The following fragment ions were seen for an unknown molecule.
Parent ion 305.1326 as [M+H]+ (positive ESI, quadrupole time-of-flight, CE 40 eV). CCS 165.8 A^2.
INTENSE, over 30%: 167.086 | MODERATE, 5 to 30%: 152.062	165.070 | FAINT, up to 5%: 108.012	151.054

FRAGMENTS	167.086 C13H11+, 165.070 C13H9+, 152.062 C12H8+, 108.012 C2H6NO2S+
FORMULA	C16H20N2O2S
RDBE	8
GROUPS	sulfonamide, benzene ring
SMILES	CN(C)S(=O)(=O)N(C)Cc1cccc(-c2ccccc2)c1
